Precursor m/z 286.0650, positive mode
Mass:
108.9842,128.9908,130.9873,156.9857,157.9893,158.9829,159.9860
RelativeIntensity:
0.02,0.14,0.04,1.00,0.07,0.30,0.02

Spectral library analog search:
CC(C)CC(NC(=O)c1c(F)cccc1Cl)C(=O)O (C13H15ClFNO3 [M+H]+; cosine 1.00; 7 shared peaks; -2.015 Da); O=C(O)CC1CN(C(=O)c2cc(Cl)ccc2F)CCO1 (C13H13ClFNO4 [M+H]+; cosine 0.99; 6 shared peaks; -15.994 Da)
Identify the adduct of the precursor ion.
[M+H]+
Candidate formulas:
C13H13ClFNO3 (+3.2 ppm), C11H15ClF3NS (+4.0 ppm), C9H11F4N3OS (+6.4 ppm), C10H17ClFNO3S (-8.6 ppm); 41 CHNOPSFCl formulas within 10 ppm
Formula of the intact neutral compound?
C13H13ClFNO3
Top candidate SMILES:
O=C(O)C1CCN(C(=O)c2ccc(Cl)cc2F)CC1
Instrument:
Bruker timsTOF Pro 2
CE:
40 eV
CCS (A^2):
161.1
